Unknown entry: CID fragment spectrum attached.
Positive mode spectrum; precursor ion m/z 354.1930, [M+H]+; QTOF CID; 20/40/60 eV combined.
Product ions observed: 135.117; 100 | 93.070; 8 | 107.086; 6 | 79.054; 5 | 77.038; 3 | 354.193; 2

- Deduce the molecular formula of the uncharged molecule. C19H23N5O2
- Output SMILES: O=C(Cn1nnn(-c2ccccc2)c1=O)NC12CC3CC(CC(C3)C1)C2
